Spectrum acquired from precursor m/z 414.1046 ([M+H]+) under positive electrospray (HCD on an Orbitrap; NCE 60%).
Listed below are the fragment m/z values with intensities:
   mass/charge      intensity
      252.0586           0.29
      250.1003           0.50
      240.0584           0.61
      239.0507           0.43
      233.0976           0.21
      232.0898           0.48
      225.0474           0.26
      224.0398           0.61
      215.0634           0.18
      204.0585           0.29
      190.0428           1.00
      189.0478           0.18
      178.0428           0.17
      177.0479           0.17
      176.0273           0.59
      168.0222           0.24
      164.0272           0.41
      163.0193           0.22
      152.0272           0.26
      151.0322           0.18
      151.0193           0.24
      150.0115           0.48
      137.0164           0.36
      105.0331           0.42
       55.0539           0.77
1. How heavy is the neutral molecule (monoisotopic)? 413.0980
2. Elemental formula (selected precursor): C19H20N5O2S2+
3. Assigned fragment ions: 55.0539 C4H7+
4. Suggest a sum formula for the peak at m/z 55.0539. C4H7+
5. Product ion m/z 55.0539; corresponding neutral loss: C15H13N5O2S2
6. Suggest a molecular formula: C19H19N5O2S2
7. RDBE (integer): 13
8. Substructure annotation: aniline nitrogen; benzene ring; thiophene; pyrimidine
9. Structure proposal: O=S(=O)(c1ccccc1)c1nnn2c1nc(N1CCCCCC1)c1sccc12
